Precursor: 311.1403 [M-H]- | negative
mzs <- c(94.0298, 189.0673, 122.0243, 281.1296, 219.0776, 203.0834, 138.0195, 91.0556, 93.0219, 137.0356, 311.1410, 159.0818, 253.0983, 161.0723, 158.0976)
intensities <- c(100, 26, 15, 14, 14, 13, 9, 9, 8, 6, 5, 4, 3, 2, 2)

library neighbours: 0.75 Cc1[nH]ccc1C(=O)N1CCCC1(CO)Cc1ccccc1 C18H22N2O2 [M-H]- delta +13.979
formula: C18H20N2O3
fragments: 189.0673 C10H9N2O2-; 122.0243 C6H4NO2-; 94.0298 C5H4NO-
groups: amide; alcohol; benzene ring; pyridine; pyrrolidine
smiles: OCC1(Cc2ccccc2)CCCN1C(=O)c1cc[nH]c(=O)c1
instrument: Bruker timsTOF Pro 2
collision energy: 40 eV
ccs: 179.6
